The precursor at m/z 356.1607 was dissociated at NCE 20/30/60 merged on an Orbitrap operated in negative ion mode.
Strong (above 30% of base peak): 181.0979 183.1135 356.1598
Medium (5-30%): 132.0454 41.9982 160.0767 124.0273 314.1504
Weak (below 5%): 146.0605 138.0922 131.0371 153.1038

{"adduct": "[M-H]-", "formula": "C19H23N3O4", "smiles": "CC(=O)N1c2ccccc2C2(O)CC3C(=O)NC(CC(C)C)C(=O)N3C12", "name": "Protubonine A"}
